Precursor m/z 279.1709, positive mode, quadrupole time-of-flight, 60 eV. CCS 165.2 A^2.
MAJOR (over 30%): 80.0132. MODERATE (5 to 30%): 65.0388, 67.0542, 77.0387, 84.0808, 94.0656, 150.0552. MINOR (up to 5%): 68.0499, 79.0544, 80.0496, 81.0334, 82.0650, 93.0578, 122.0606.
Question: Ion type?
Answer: [M+H]+
Question: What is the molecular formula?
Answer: C15H22N2O3
Question: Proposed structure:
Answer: CCOCC1CCN(C(=O)c2onc3c2CCCC3)C1
